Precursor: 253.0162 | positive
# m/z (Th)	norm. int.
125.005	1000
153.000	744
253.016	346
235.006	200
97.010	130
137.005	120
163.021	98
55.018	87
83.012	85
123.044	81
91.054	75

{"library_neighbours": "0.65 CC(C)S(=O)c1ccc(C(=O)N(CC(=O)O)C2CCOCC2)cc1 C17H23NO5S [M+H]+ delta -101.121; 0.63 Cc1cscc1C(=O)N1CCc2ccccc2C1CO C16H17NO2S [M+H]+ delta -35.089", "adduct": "[M+H]+", "candidate_formulas": "C9H10F2O2S2 (-0.4 ppm), C11H8O5S (-1.3 ppm), C9H2F2N4O3 (-2.3 ppm), C12H9FOS2 (+4.1 ppm), C10H6FN2O3P (-4.3 ppm); 18 CHNOPSFCl formulas within 5 ppm", "formula": "C11H8O5S", "smiles": "c1(C(=O)O)ccoc1S(=O)(=O)c1ccccc1", "instrument": "Orbitrap ID-X", "collision_energy": "NCE 30%"}
